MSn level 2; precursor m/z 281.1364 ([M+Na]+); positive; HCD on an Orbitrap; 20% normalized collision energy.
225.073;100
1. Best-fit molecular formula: C13H22O5
2. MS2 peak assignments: 225.073 C9H14NaO5+
3. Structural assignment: C#CCOCCOCCOCC(=O)OC(C)(C)C
4. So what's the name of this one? PROPARGYL-PEG2-CH2CO2TBU
